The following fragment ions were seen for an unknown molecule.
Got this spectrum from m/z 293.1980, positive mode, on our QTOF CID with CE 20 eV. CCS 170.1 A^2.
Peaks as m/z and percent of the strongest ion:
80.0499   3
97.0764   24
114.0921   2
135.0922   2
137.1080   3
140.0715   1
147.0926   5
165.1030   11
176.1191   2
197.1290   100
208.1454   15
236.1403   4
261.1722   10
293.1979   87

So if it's [M+H]+, the molecule itself is 293.1980 - 1.0073 = 292.1907 Da.
Formula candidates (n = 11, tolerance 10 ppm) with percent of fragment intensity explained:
C8H24N10S +0.4 ppm, 17%
C15H24N4O2 +2.7 ppm, 100%
C10H25ClN8 +5.7 ppm, 84%
C8H21FN10O +8.0 ppm, 36%
C15H24N4O2 explains m/z 261.1722 as C14H21N4O+, a fragment for which C10H25ClN8 has no subformula.
Highest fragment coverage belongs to C15H24N4O2, which deviates by +2.7 ppm and has RDBE 6.
Identify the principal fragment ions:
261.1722 C14H21N4O+, loss of methanol (CH4O)
236.1403 C12H18N3O2+, loss of C3H7N
208.1454 C11H18N3O+, loss of C4H7NO
197.1290 C10H17N2O2+, loss of C5H8N2
165.1030 C9H13N2O+, loss of C6H12N2O
147.0926 C9H11N2+, loss of C6H14N2O2
97.0764 C5H9N2+, loss of C10H16N2O2
Portions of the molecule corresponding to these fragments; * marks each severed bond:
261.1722 *C1CC(c2nc(C)c(C)[nH]2)N(CC(=O)NC2CC2)C1
236.1403 *C(=O)CN1CC(OC)CC1c1nc(C)c(C)[nH]1
208.1454 *CN1CC(OC)CC1c1nc(C)c(C)[nH]1
197.1290 *C1CC(OC)CN1CC(=O)NC1CC1
Answer: C15H24N4O2, COC1CC(c2nc(C)c(C)[nH]2)N(CC(=O)NC2CC2)C1
